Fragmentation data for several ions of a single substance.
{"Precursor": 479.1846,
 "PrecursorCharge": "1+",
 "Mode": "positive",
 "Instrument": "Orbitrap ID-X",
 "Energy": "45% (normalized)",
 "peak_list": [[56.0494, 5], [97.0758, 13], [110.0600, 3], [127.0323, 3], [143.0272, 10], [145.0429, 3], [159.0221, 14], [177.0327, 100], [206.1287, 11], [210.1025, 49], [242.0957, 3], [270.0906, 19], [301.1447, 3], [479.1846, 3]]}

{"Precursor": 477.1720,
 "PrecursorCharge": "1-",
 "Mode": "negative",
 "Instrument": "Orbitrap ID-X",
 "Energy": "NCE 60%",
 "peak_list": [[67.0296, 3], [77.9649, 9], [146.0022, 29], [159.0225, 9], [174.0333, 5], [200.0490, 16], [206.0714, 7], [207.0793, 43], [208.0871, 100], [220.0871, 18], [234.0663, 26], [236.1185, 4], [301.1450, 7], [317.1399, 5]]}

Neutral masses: 478.1773 from 479.1846 as [M+H]+; 478.1793 from 477.1720 as [M-H]-.
1. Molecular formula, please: C24H26N6O3S
2. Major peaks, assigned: from the [M+H]+ precursor, 270.0906 C11H16N3O3S+; 210.1025 C13H12N3+; 159.0221 C5H7N2O2S+; 143.0272 C5H7N2OS+; 97.0758 C5H9N2+
3. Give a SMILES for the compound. CCn1cnc(S(=O)(=O)N2CCCC(C(=O)Nc3ccc(-c4nc5ccccc5[nH]4)cc3)C2)c1
4. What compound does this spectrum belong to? N-[4-(1H-1,3-BENZODIAZOL-2-YL)PHENYL]-1-[(1-ETHYL-1H-IMIDAZOL-4-YL)SULFONYL]PIPERIDINE-3-CARBOXAMIDE
